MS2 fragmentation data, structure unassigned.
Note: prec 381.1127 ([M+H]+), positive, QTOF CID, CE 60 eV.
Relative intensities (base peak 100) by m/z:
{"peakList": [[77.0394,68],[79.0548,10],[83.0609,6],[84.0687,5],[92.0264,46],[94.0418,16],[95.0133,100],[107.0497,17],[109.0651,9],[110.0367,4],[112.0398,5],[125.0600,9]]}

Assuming [M+H]+, what neutral mass results? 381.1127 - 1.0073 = 380.1054 Da.
Accurate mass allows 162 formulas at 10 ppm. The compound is C17H20N2O6S (+3.2 ppm, 9 rings plus double bonds).
Peak-by-peak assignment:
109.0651 C7H9O+, loss of C10H12N2O5S
107.0497 C7H7O+, loss of C10H14N2O5S
95.0133 C5H3O2+, loss of C12H18N2O4S
94.0418 C6H6O+, loss of C11H15N2O5S
92.0264 C6H4O+, loss of C11H17N2O5S
79.0548 C6H7+, loss of C11H14N2O6S
77.0394 C6H5+, loss of C11H16N2O6S; phenyl
Everything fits COc1ccc(OC)c(S(=O)(=O)N2CCN(C(=O)c3ccco3)CC2)c1, a C17H20N2O6S molecule.
